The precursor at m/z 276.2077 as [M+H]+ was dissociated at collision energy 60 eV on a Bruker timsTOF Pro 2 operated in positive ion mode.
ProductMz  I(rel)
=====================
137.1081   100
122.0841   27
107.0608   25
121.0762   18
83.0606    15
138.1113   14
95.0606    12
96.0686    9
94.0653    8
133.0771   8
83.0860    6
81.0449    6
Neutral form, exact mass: 275.1998
Assign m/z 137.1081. C8H13N2+
Lost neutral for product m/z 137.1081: C8H13NO
Which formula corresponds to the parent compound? C16H25N3O
How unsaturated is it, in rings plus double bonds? 6
Can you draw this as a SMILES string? Cn1ccnc1C1N(C(=O)CC2CCCC2)CC1(C)C
